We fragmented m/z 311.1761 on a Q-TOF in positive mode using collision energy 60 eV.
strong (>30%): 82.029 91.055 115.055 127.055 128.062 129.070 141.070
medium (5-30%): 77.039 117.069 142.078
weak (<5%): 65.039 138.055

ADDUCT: [M+H]+
FORMULA: C19H22N2O2
SMILES: CCc1onc(C)c1C(=O)N1Cc2ccccc2C2(CCC2)C1
